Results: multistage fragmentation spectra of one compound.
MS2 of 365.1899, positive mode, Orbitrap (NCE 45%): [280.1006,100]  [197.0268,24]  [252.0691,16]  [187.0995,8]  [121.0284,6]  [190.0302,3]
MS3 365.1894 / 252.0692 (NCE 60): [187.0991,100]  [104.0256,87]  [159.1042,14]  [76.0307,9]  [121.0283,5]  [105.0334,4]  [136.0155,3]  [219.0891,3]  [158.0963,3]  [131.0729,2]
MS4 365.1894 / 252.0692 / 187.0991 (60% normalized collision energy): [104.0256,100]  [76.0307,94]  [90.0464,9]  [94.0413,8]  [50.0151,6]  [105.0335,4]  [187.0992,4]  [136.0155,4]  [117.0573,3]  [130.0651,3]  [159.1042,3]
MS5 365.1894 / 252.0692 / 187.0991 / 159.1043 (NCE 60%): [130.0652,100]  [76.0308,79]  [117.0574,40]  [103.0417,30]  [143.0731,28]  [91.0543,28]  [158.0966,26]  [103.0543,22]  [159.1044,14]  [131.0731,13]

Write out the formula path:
C19H29N2O3S+, minus C7H15N gives C12H14NO3S+, minus HO2S gives C12H13NO+, minus CO gives C11H13N+
The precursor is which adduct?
[M+H]+
Molecular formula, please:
C19H28N2O3S
What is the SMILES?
CCS(=O)(=O)c1ccc(C(=O)N2CCCC2CN2CCCCC2)cc1
